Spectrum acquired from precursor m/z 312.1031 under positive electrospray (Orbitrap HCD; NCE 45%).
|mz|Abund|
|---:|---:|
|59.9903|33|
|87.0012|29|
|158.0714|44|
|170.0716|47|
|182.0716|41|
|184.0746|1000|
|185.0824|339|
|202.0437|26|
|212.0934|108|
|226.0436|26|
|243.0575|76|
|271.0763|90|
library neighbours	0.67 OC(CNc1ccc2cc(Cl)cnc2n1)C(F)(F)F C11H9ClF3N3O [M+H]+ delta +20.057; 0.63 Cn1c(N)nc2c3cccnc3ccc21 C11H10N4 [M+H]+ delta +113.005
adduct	[M+H]+
formula	C14H13N7S
groups	thioether, benzene ring, pyrazole
smiles	CC1=Nn2c(nnc2-c2cnn(-c3ccccc3)c2N)SC1
